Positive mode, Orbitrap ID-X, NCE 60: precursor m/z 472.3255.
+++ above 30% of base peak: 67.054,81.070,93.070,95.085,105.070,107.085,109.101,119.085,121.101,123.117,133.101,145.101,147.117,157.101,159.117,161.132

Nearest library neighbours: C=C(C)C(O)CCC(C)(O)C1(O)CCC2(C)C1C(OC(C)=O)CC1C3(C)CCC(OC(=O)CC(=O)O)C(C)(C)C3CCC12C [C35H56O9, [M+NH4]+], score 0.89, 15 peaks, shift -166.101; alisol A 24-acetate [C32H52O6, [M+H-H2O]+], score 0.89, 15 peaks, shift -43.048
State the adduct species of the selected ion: [M+NH4]+
Monoisotopic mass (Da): 454.2931
Candidate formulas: C22H42N6S2 (+1.0 ppm), C21H44ClFN4OS (+1.8 ppm), C25H42O7 (-3.0 ppm), C26H46O2S2 (-4.9 ppm); 35 CHNOPSFCl formulas within 5 ppm
Which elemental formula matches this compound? C25H42O7
Which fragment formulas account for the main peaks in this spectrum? 119.085 C9H11+, 107.085 C8H11+, 105.070 C8H9+, 95.085 C7H11+, 81.070 C6H9+
Substructures: alcohol; glycoside
What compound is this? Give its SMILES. C=C1C(OC2OCC(O)C(O)C2O)CC2C(C)(C)C(O)CCC2(C)C1CCC(C)=CCO
